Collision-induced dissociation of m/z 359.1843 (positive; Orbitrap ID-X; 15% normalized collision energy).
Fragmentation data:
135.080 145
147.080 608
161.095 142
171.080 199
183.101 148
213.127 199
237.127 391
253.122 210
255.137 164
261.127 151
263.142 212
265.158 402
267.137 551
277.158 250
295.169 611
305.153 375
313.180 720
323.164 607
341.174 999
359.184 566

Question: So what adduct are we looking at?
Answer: [M+H]+
Question: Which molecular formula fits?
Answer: C21H26O5
Question: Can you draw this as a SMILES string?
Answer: CC12C=CC(=O)C=C1CCC1C2C(=O)CC2(C)C1CCC2(O)C(=O)CO
Question: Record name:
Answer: prednisone
